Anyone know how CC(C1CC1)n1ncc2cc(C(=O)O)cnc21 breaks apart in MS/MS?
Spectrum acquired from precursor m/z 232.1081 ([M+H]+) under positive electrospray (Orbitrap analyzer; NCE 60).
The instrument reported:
176.0454,"51" = C8H6N3O2+
164.0453,"999" = C7H6N3O2+
148.0504,"31" = C7H6N3O+
136.0503,"577" = C6H6N3O+
136.0391,"200"
120.0554,"92" = C6H6N3+
119.0237,"37"
118.0397,"159" = C6H4N3+
118.0288,"24"
108.0441,"360"
103.0288,"30" = C6H3N2+
96.0440,"22"
93.0444,"57"
92.0491,"246"
81.0331,"23"
80.0491,"470"
69.0695,"150" = C5H9+
65.0382,"300"
53.0383,"146" = C4H5+
41.0384,"314" = C3H5+
